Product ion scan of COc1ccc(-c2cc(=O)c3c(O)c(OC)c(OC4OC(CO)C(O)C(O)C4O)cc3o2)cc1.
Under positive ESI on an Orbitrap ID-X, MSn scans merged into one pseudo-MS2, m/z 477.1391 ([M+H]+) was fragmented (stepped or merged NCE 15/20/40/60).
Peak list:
66.0099 2 C4H2O+
84.0205 4 C4H4O2+
112.0154 5 C5H4O3+
133.0647 3
135.0440 4
140.0103 6
168.0053 23
186.0158 4
257.0444 3
300.0628 79 C16H12O6+
315.0863 100 C17H15O6+
477.1389 5 C23H25O11+
